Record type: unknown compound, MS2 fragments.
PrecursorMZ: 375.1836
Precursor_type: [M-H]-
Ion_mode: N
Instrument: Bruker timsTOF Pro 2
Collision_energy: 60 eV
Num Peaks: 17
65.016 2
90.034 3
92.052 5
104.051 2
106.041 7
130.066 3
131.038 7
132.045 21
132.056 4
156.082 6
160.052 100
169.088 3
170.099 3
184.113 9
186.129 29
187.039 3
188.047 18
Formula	C22H24N4O2
Smiles	Cc1[nH]c2ccnn2c(=O)c1CC(=O)N1c2ccccc2C2(C)CCCCC12
